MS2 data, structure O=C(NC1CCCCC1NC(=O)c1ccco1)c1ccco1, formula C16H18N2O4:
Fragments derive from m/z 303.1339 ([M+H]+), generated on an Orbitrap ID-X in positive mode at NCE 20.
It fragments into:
81.070  2 C6H9+ | 95.013  6 C5H3O2+ | 98.096  5 C6H12N+ | 112.039  24 C5H6NO2+ | 124.039  3 C6H6NO2+ | 191.118  33 C11H15N2O+ | 192.102  100 C11H14NO2+ | 235.108  18 C12H15N2O3+ | 257.090  9 | 303.133  66 C16H19N2O4+
